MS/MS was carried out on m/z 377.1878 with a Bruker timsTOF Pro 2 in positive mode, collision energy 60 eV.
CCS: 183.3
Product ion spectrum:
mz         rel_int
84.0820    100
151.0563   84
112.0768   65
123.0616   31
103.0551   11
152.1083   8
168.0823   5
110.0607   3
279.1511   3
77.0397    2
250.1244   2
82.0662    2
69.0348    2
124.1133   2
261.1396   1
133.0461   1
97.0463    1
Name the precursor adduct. [M+H]+. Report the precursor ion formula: C20H26FN2O4+. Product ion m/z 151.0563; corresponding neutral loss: C11H18N2O3. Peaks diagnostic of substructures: 84.0820 = tetrahydropyridinium (piperidine type). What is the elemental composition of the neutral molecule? C20H25FN2O4. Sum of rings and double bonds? 9. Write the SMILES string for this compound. O=C(NCCc1cc(F)cc2c1OCOC2)C1CCCN(C(=O)C2CC2)C1.
